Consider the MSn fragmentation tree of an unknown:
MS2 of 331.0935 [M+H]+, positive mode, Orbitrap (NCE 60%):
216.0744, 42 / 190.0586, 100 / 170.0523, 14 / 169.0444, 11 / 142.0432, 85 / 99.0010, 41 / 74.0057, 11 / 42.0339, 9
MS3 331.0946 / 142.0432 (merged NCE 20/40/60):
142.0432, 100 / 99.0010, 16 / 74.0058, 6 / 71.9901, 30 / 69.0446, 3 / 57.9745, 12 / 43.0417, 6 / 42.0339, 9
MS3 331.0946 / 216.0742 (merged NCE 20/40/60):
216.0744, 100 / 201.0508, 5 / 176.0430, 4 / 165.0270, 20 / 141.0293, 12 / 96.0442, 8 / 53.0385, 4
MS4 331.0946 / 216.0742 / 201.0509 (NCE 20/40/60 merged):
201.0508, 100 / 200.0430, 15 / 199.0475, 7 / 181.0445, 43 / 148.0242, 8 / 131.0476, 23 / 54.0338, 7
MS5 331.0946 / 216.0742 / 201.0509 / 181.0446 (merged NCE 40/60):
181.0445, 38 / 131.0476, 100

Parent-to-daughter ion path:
C12H14F3N6S+, minus C7H6F3N3 gives C5H8N3S+
C12H14F3N6S+, minus C3H5N3S gives C9H9F3N3+, minus CH3 gives C8H6F3N3+, minus FH gives C8H5F2N3+
Suggest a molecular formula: C12H13F3N6S
Identify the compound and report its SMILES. Cc1nnc(N2CCN(c3nccc(C(F)(F)F)n3)CC2)s1
